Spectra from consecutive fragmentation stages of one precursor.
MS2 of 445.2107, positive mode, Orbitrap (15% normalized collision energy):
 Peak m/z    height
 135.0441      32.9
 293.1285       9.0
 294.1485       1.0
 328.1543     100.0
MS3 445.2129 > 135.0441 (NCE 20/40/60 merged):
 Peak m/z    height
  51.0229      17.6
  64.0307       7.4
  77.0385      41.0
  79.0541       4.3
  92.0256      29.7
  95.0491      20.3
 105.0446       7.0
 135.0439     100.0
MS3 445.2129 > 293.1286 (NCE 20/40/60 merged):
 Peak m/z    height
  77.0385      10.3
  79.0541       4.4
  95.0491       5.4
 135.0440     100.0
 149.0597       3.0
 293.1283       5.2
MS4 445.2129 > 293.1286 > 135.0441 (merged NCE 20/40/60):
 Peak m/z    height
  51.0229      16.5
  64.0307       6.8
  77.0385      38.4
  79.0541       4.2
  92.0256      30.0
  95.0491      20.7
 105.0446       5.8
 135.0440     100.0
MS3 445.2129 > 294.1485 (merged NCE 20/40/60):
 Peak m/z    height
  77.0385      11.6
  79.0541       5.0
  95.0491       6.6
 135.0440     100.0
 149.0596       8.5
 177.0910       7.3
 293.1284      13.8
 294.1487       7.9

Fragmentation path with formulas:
C27H29N2O4+ -(C19H22N2O2)-> C8H7O2+
C27H29N2O4+ -(C9H12O2)-> C18H17N2O2+ -(C10H10N2)-> C8H7O2+
C27H29N2O4+ -(C8H9NO2)-> C19H20NO2+
{"adduct": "[M+H]+", "formula": "C27H28N2O4", "smiles": "c1cccc2[nH]cc(C(CNC(=O)c3ccccc3OC)c3ccc(OCC)c(OC)c3)c12"}
